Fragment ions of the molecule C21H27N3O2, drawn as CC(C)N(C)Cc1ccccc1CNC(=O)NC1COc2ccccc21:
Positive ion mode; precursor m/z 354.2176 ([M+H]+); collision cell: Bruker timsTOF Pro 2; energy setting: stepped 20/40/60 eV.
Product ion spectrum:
BEGIN PEAKS
91.055/25% C7H7+
93.071/14% C7H9+
119.050/14% C8H7O+
120.082/62% C8H10N+
146.061/17% C9H8NO+
163.088/12% C9H11N2O+
219.150/35% C13H19N2O+
354.218/100% C21H28N3O2+
END PEAKS
